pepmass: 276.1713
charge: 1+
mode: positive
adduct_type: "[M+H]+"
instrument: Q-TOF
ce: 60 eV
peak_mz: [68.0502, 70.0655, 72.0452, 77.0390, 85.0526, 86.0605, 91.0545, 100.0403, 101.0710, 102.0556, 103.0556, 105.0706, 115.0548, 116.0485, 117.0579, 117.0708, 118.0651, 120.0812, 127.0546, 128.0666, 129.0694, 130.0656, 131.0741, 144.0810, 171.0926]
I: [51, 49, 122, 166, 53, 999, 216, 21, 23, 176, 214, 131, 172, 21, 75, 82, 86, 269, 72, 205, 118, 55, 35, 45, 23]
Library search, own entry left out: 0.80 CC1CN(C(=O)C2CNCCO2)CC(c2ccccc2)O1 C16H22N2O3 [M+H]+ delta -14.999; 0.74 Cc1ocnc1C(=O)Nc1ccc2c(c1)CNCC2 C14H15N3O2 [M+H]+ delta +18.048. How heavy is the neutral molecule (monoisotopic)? 275.1634. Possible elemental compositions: C15H21N3O2 (+2.3 ppm), C13H26NO3P (-3.7 ppm), C10H22ClN7 (+5.5 ppm), C10H21F4N3O (+7.1 ppm), C12H25N3O2S (-9.9 ppm); 9 CHNOPSFCl formulas within 10 ppm. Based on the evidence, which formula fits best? C15H21N3O2. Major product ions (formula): 120.0812 C8H10N+, 115.0548 C9H7+, 105.0706 C8H9+, 103.0556 C8H7+, 102.0556 C4H8NO2+, 91.0545 C7H7+, 86.0605 C4H8NO+, 77.0390 C6H5+. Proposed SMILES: O=C(C1CNCCO1)N1CCNCC1c1ccccc1.
